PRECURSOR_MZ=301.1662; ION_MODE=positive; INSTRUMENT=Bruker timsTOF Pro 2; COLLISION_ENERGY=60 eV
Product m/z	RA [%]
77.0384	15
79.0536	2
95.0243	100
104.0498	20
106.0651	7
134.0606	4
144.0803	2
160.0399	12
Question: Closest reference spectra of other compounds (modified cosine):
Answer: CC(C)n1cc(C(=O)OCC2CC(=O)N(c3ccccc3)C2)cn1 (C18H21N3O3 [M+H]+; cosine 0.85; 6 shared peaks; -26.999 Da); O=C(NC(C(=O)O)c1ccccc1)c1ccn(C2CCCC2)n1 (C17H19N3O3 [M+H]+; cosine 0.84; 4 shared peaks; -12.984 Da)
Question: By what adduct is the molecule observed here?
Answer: [M+H]+
Question: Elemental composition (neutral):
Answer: C16H20N4O2
Question: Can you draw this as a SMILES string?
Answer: C(C)Cn1nccc1C(=O)Nc1ccc(C)cc1C(=O)NC
